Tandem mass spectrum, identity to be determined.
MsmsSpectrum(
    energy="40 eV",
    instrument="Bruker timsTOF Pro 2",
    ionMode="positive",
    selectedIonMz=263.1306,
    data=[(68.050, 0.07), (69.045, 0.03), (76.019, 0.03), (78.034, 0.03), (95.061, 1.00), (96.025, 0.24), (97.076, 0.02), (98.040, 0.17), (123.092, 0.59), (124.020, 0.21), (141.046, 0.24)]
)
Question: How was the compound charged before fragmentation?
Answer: [M+H]+
Question: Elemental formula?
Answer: C13H15FN4O
Question: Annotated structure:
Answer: CCn1cc(C(C)NC(=O)c2cncc(F)c2)cn1
